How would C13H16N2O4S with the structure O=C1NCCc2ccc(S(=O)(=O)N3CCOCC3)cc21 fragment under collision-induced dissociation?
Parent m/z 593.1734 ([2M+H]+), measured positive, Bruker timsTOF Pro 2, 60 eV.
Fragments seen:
[210.023  282 = C9H8NO3S+; 146.061  999 = C9H8NO+; 118.065  71 = C8H8N+; 86.060  288 = C4H8NO+]
CCS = 230.0
